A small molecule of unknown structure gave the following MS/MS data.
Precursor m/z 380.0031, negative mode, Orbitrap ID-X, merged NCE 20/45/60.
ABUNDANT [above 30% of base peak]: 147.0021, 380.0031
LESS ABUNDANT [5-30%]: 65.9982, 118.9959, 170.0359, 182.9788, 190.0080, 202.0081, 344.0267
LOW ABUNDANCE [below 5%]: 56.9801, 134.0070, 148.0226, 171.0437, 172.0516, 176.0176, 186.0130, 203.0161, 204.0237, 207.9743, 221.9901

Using [M-H]-, the arithmetic 380.0031 + 1.0073 gives 381.0104 Da for M.
5 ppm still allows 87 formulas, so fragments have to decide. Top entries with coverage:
C15H13ClN3O3PS 0.0 ppm, 100%
C16H13Cl2N3O2S -0.5 ppm, 100%
C10H12Cl2F3N3O5 -0.6 ppm, 90%
C8H8ClF4N5O6 +1.2 ppm, 96%
C11H10ClF2N5O4S -1.7 ppm, 100%
Rather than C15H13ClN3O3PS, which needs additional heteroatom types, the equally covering C16H13Cl2N3O2S is selected (-0.5 ppm, RDBE 11).
Proposed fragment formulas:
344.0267 C16H11ClN3O2S-, loss of hydrogen chloride (ClH)
221.9901 C9H5ClN3S-, loss of C7H7ClO2
204.0237 C9H6N3OS-, loss of C7H6Cl2O
202.0081 C9H4N3OS-, loss of C7H8Cl2O
190.0080 C8H4N3OS-, loss of C8H8Cl2O
186.0130 C9H4N3S-, loss of C7H8Cl2O2
182.9788 C7H4ClN2S-, loss of C9H8ClNO2
147.0021 C7H3N2S-, loss of C9H9Cl2NO2
65.9982 C3NO-, loss of C13H12Cl2N2OS
Substructure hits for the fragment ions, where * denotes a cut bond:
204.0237 *CNC(=O)c1cn[nH]c1-c1ccc(*)s1
202.0081 *CNC(=O)c1cn[nH]c1-c1ccc(*)s1
190.0080 *NC(=O)c1cn[nH]c1-c1ccc(*)s1
182.9788 *c1cn[nH]c1-c1ccc(Cl)s1
The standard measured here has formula C16H13Cl2N3O2S and structure O=C(NCC(O)c1cccc(Cl)c1)c1cn[nH]c1-c1ccc(Cl)s1.
Stereochemistry: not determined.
